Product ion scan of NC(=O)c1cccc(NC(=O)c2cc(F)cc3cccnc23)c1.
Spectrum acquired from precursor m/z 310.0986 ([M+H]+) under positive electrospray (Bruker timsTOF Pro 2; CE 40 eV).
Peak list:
126.0345; 3
146.0405; 40 C9H5FN+
174.0358; 100 C10H5FNO+
292.0882; 6 C17H11FN3O+
CCS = 173.1
